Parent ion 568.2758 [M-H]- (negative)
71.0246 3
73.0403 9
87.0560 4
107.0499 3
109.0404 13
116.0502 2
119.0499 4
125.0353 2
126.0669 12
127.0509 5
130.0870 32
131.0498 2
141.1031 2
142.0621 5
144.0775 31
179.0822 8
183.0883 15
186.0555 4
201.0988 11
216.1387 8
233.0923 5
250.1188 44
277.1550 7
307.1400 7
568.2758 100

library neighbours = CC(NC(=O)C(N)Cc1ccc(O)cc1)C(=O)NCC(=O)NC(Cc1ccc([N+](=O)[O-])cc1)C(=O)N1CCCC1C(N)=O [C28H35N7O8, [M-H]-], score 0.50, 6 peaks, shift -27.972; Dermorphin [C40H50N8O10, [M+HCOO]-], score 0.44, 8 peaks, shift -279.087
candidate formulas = C23H43F4NO10 (+1.3 ppm), C20H41ClF5N9S (+2.9 ppm), C29H39N5O7 (-3.3 ppm), C16H43N9O11S (+4.9 ppm), C29H42ClF6NO (-5.0 ppm); 156 CHNOPSFCl formulas within 5 ppm
formula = C29H39N5O7
precursor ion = C29H38N5O7-
class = Organic acids and derivatives > Carboxylic acids and derivatives > Amino acids, peptides, and analogues
groups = carboxylic acid, amide, phenol, primary amine, benzene ring
smiles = CC(C)CC(NC(=O)C(Cc1ccccc1)NC(=O)CNC(=O)C(C)NC(=O)C(N)Cc1ccc(O)cc1)C(=O)O
name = DADLE
instrument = Orbitrap ID-X
collision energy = stepped or merged NCE 20/45/60
